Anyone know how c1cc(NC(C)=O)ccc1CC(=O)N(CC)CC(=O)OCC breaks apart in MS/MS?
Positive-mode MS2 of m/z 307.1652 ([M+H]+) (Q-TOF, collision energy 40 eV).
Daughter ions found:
106.0657 100 C7H8N+
132.1022 16 C6H14NO2+
148.0766 9 C9H10NO+
